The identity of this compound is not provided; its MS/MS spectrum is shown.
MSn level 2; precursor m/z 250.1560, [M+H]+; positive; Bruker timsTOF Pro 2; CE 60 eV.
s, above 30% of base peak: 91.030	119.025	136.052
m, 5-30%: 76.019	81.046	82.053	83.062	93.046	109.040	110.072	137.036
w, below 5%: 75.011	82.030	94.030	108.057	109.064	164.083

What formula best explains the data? C13H19N3O2
Structure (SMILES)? CC(C)C1OCCC1C(=O)Nc1ccc(N)nc1
